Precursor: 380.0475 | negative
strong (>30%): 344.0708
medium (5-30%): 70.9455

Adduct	[M+Cl]-
Candidate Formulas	C11H13ClF5N5 (+0.4 ppm), C16H15N3O4S (-0.7 ppm), C9H9F6N7O (+2.4 ppm), C10H21Cl2N5O2S (-3.5 ppm), C17H16NO5P (+4.3 ppm); 49 CHNOPSFCl formulas within 5 ppm
Formula	C16H15N3O4S
Precursor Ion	C16H15ClN3O4S-
Fragments	344.0708 C16H14N3O4S-
Smiles	CCOC(=O)c1ccc(NS(=O)(=O)c2c[nH]c3ncccc23)cc1
Instrument	Orbitrap ID-X
Collision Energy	NCE 20%
